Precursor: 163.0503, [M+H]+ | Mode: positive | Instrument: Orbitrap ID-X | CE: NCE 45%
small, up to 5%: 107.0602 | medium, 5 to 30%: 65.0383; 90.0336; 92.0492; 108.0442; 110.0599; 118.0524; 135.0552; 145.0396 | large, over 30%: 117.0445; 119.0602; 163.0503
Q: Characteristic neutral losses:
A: H2O (water) to 145.0396; CO (carbon monoxide) to 135.0552; CO2 (carbon dioxide) to 119.0602; CH2O2 (formic acid (or H2O + CO)) to 117.0445
Q: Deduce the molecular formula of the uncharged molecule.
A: C8H6N2O2
Q: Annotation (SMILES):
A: O=C(O)c1c[nH]c2ncccc12
